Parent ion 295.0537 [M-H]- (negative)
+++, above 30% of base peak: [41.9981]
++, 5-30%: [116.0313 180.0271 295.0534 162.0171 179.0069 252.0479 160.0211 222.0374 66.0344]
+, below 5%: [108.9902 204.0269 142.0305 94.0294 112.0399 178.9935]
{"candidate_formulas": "C6H16ClF2N4O3P (-2.3 ppm), C10H11F3N2O5 (-3.5 ppm), C7H14FN6O2PS (-3.7 ppm), C16H9FN2O3 (+4.2 ppm), C13H14Cl2N4 (+4.8 ppm); 31 CHNOPSFCl formulas within 5 ppm", "formula": "C10H11F3N2O5", "fragments": "252.0479 C9H9F3NO4-; 222.0374 C8H7F3NO3-; 204.0269 C8H5F3NO2-; 179.0069 C5H2F3N2O2-; 41.9981 CNO-", "smiles": "c1c(C(F)(F)F)c(=O)[nH]c(=O)n1C1CC(O)C(CO)O1", "name": "Trifluridine", "instrument": "Orbitrap ID-X", "collision_energy": "NCE 30"}
